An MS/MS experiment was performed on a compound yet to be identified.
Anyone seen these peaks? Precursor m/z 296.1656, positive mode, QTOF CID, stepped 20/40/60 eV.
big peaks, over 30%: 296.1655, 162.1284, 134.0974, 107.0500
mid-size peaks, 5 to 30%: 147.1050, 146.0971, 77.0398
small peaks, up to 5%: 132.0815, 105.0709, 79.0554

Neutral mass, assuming [M+H]+: 296.1656 - 1.0073 = 295.1583 Da.
17 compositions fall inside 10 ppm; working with C19H21NO2 (+3.7 ppm; RDBE 10).
With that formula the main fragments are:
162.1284 C11H16N+, loss of C8H6O2
147.1050 C10H13N+, loss of C9H9O2
134.0974 C9H12N+, loss of C10H10O2
107.0500 C7H7O+, loss of C12H15NO; hydroxybenzyl
77.0398 C6H5+, loss of C13H17NO2; phenyl
For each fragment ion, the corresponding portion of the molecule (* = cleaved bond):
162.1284 *N1CCCc2c(C)cc(C)cc21
107.0500 *Cc1ccc(O)cc1
77.0398 *c1ccc(*)cc1
Assigned: 1-(5,7-dimethyl-1,2,3,4-tetrahydroquinolin-1-yl)-2-(4-hydroxyphenyl)ethan-1-one / C19H21NO2 / c1(CC(=O)N2CCCc3c(C)cc(C)cc32)ccc(O)cc1
